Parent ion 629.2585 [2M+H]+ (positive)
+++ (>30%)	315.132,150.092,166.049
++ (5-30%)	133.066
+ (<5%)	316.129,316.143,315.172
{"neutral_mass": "314.1242", "formula": "C15H17F3N2O2", "precursor_ion": "C30H35F6N4O4+", "fragments": "150.092 C9H12NO+", "groups": "amide; lactam; benzene ring; trifluoromethyl", "smiles": "O=C1CC(NC(=O)c2cccc(C)c2C)CN1CC(F)(F)F", "instrument": "Bruker timsTOF Pro 2", "collision_energy": "40 eV", "ccs": "233.7"}
